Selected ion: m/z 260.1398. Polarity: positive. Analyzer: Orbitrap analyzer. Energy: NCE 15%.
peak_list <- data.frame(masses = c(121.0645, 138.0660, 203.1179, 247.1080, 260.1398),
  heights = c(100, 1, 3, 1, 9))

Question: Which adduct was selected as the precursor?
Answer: [M+H]+
Question: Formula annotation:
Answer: C14H17N3O2
Question: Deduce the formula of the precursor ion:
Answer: C14H18N3O2+
Question: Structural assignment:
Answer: COc1cccc(CN(C)C(=O)c2[nH]ncc2C)c1
